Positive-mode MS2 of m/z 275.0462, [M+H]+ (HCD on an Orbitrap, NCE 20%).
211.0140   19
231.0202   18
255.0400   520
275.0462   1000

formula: C11H9F3N2OS
smiles: OC1CN(c2nc3c(C(F)(F)F)cccc3s2)C1
